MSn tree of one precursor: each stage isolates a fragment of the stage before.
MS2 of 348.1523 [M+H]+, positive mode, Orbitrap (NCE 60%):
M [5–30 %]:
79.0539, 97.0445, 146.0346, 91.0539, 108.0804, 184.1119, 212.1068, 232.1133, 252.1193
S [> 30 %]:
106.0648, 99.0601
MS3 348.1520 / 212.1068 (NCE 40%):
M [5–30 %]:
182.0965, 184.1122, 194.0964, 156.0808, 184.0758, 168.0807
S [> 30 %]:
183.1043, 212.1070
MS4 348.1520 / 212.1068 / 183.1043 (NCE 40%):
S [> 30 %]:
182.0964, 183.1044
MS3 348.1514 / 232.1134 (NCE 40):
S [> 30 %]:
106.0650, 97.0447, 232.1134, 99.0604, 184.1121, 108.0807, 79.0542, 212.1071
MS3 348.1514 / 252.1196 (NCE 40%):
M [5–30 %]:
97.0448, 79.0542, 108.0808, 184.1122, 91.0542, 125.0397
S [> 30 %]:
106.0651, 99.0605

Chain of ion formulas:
C18H20F2N3O2+, minus C4H6F2N2O gives C14H14NO+, minus CHO gives C13H13N+
C18H20F2N3O2+, minus C4H5FN2O gives C14H15FNO+
C18H20F2N3O2+, minus C4H4N2O gives C14H16F2NO+
formula: C18H19F2N3O2
smiles: c1(Cn2cccnc2=O)cccc(NC(=O)C2CCCC(F)(F)C2)c1
